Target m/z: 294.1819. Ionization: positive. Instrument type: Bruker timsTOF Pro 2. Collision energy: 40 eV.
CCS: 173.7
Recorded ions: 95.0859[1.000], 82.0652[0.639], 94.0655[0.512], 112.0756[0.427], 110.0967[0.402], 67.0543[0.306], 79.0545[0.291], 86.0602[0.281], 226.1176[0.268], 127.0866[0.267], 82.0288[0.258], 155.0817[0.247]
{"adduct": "[M+H]+", "formula": "C15H23N3O3", "smiles": "Cc1noc(COC2CN(C3CCOC4(CCC4)C3)C2)n1"}
